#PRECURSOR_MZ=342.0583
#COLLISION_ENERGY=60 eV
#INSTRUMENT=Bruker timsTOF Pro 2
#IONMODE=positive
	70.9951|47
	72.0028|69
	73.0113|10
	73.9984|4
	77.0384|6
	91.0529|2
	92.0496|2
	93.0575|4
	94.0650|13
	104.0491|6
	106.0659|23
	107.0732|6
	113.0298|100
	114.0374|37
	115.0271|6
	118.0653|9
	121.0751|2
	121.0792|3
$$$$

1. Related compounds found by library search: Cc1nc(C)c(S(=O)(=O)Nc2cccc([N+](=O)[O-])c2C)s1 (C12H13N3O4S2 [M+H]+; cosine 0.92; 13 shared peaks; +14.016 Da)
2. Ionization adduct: [M+H]+
3. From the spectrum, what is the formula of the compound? C13H15N3O4S2
4. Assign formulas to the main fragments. 118.0653 C8H8N+; 114.0374 C5H8NS+; 113.0298 C5H7NS+; 106.0659 C7H8N+; 94.0650 C6H8N+
5. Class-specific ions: 77.0384 = phenyl
6. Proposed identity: N-(2,6-dimethyl-3-nitrophenyl)-2,4-dimethyl-1,3-thiazole-5-sulfonamide
7. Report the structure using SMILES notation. Cc1nc(C)c(S(=O)(=O)Nc2c(C)ccc([N+](=O)[O-])c2C)s1
